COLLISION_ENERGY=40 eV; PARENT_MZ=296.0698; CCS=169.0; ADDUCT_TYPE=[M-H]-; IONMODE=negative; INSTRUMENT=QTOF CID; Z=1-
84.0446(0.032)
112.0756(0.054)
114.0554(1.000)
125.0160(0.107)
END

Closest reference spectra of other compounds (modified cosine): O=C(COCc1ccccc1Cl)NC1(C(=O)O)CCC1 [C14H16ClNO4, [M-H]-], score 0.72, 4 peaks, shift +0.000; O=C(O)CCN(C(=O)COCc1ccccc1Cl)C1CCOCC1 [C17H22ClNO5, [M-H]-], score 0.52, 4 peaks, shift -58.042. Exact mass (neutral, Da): 297.0768. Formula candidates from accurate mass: C14H16ClNO4 (+1.0 ppm), C11H17ClFNO5 (-2.9 ppm), C20H11NO2 (-6.4 ppm); 45 CHNOPSFCl formulas within 10 ppm. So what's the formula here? C14H16ClNO4. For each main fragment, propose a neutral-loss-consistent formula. 125.0160 C7H6Cl-; 114.0554 C5H8NO2-; 112.0756 C6H10NO-; 84.0446 C4H6NO-. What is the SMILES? O=C(O)C1CCCN1C(=O)COCc1ccccc1Cl. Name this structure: (2R)-1-{2-[(2-chlorophenyl)methoxy]acetyl}pyrrolidine-2-carboxylic acid.
